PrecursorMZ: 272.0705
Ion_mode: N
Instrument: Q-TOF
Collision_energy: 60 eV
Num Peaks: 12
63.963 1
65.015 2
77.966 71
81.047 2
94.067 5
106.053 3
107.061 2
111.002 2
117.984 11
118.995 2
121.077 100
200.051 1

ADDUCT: [M-H]-
PRECURSOR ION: C10H14N3O4S-
FRAGMENTS: 121.077 C7H9N2-, 77.966 NO2S-
FORMULA: C10H15N3O4S
RDBE: 5
SMILES: CC(NS(=O)(=O)c1cnn(CC2CC2)c1)C(=O)O
